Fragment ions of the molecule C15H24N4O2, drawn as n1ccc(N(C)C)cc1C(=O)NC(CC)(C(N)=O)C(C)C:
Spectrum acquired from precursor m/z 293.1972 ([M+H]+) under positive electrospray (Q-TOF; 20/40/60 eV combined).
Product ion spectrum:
79.0420|5% = C5H5N+
80.0494|3% = C5H6N+
81.0574|3% = C5H7N+
92.0497|3% = C6H6N+
93.0573|3% = C6H7N+
94.0653|5% = C6H8N+
95.0616|2% = C5H7N2+
106.0529|10% = C6H6N2+
121.0763|79% = C7H9N2+
148.0871|10% = C8H10N3+
149.0714|4% = C8H9N2O+
166.0980|5% = C8H12N3O+
230.1657|2% = C14H20N3+
248.1762|100% = C14H22N3O+
276.1707|5% = C15H22N3O2+
293.1975|8% = C15H25N4O2+
